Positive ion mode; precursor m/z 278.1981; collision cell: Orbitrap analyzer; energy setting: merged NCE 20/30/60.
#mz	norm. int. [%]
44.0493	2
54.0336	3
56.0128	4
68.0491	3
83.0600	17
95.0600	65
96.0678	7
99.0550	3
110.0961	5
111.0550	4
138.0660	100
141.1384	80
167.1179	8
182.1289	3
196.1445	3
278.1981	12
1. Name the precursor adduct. [M+H]+
2. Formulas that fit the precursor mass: C14H23N5O (+2.0 ppm), C14H31NS2 (+3.7 ppm), C13H28ClN3O (-4.6 ppm); 5 CHNOPSFCl formulas within 5 ppm
3. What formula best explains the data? C14H23N5O
4. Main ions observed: 167.1179 C9H15N2O+, 141.1384 C8H17N2+, 138.0660 C6H8N3O+, 95.0600 C5H7N2+, 83.0600 C4H7N2+
5. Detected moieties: tertiary amine, urea, piperidine, pyrrolidine, imidazole
6. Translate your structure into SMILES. CN1CC2CCCN(C(=O)NCc3cncn3C)C2C1
